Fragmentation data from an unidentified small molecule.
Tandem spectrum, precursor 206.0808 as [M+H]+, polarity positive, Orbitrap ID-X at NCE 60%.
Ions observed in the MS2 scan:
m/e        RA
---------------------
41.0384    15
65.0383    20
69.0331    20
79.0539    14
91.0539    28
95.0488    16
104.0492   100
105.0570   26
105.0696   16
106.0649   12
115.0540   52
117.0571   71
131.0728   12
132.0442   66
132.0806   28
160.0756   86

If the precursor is [M+H]+, then M = 206.0808 - 1.0073 = 205.0735 Da.
5 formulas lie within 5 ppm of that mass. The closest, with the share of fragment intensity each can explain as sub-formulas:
C11H11NO3 -1.8 ppm, 100%
C6H12ClN5O +2.4 ppm, 26%
C5H12N5O2P +3.2 ppm, 51%
Most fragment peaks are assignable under C11H11NO3, so it is kept (-1.8 ppm, RDBE 7).
The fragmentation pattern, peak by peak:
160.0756 C10H10NO+, loss of formic acid (or H2O + CO) (CH2O2)
132.0806 C9H10N+, loss of C2H2O3
132.0442 C8H6NO+, loss of C3H6O2
117.0571 C8H7N+, loss of C3H5O3
115.0540 C9H7+, loss of C2H5NO3
105.0570 C7H7N+, loss of C4H5O3
104.0492 C7H6N+, loss of C4H6O3
95.0488 C6H7O+, loss of C5H5NO2
69.0331 C4H5O+, loss of C7H7NO2
Q: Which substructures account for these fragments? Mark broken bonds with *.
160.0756 *c1cccc(N2CCCC2=O)c1
69.0331 *CCCC(*)=O
The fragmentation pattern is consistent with O=C(O)c1cccc(N2CCCC2=O)c1, formula C11H11NO3.
